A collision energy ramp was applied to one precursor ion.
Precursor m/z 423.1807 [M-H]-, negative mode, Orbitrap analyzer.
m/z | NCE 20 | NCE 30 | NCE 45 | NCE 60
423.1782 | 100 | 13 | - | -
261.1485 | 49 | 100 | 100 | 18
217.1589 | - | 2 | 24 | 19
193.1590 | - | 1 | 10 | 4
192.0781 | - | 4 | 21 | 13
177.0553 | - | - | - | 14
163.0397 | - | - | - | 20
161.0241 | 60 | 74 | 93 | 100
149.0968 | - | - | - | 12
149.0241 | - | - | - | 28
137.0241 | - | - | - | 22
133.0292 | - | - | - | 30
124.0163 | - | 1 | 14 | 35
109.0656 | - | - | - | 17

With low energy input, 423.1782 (C25H27O6-) is the prominent product ion; with high energy input, 161.0241 (C9H5O3-) is.
{"fragments": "261.1485 C16H21O3-; 217.1589 C15H21O-; 192.0781 C11H12O3-; 163.0397 C9H7O3-; 161.0241 C9H5O3-; 149.0968 C10H13O-; 149.0241 C8H5O3-; 133.0292 C8H5O2-", "formula": "C25H28O6", "class": "Isoflavonoids / Isoflavans", "np_class": "Shikimates and Phenylpropanoids; Isoflavonoids", "smiles": "CC(C)=CCc1c(O)c(CC=C(C)C)c2c(c1O)C(=O)C(c1ccc(O)cc1O)CO2", "name": "Orientanol E", "main_family": "Fabaceae"}
